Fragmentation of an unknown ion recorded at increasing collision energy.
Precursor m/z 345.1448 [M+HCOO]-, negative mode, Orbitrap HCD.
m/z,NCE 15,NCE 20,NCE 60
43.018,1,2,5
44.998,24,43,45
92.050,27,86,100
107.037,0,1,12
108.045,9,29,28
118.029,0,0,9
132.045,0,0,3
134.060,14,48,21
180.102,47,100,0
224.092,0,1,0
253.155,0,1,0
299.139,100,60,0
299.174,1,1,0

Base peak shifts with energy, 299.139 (C17H19N2O3-) first, then 92.050 (C6H6N-) at the top of the ramp.
FRAGMENTS: 299.139 C17H19N2O3-, 180.102 C10H14NO2-, 134.060 C8H8NO-, 108.045 C6H6NO-, 107.037 C6H5NO-, 92.050 C6H6N-
FORMULA: C17H20N2O3
SMILES: CCOCCOc1ccccc1NC(=O)Nc1ccccc1
